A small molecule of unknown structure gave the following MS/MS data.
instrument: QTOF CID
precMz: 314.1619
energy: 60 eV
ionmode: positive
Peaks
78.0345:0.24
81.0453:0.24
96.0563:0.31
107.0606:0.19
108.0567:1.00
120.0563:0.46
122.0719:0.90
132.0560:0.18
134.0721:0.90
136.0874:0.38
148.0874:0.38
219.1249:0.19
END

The [M+H]+ assignment implies a neutral mass of 314.1619 - 1.0073 = 313.1546 Da.
Mass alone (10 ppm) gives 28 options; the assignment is C16H19N5O2, error +2.4 ppm, RDBE 10.
Breaking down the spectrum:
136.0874 C7H10N3+, loss of C9H10N2O2
134.0721 C7H8N3+, loss of C9H12N2O2
122.0719 C6H8N3+, loss of C10H12N2O2
120.0563 C6H6N3+, loss of C10H14N2O2
108.0567 C5H6N3+, loss of C11H14N2O2
These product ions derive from n1cccc(N2CCCN(C(=O)COc3cccnc3)CC2)n1, molecular formula C16H19N5O2.
